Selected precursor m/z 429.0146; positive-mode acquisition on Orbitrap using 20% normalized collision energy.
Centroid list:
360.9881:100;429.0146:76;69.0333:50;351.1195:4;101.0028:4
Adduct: [M+H]+
Formula: C17H12Cl2F2N4OS
Rdbe: 12
Smiles: O=C(Nc1ncc(-c2cc(C(F)F)nn2-c2c(Cl)cccc2Cl)s1)C1CC1
Name: BMS-3
